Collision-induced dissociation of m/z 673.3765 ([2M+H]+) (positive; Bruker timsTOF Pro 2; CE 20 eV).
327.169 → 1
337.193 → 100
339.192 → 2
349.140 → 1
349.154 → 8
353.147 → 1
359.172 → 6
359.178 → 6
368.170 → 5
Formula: C18H25FN2O3. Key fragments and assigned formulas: 337.193 C18H26FN2O3+.
